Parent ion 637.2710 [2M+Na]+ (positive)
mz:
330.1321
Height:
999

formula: C16H21NO5
precursor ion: C32H42N2NaO10+
instrument: Bruker timsTOF Pro 2
collision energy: stepped 20/40/60 eV
ccs: 240.5
